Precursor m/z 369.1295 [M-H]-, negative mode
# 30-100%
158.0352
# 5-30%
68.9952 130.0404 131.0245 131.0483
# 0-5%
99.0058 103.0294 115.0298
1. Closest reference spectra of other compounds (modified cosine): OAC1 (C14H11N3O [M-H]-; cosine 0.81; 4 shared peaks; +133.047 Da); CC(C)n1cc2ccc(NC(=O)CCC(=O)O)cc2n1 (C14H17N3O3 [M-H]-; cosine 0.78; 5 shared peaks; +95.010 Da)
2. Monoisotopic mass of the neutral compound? 370.1365
3. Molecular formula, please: C15H17F3N6O2
4. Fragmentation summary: 131.0245 C7H3N2O-, 130.0404 C7H4N3-, 68.9952 CF3-
5. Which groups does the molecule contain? urea, benzene ring, piperidine, trifluoromethyl
6. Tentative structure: O=C(Nc1ccc(-n2cnnn2)cc1)N1CCCC(OCC(F)(F)F)C1
7. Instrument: Orbitrap ID-X
8. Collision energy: 60% (normalized)
